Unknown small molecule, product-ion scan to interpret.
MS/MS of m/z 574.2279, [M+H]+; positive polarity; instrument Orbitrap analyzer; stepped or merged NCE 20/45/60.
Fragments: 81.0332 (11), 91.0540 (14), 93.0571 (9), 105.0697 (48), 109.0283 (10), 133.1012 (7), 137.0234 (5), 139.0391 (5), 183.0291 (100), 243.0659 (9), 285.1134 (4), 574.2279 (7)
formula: C33H35NO6S
smiles: c1ccc(Cc2cc(C(=O)Nc3ccc(S(=O)(=O)c4ccccc4C(C)(C)C)cc3)c(O)c(O)c2O)c(C(C)C)c1
name: TW-37
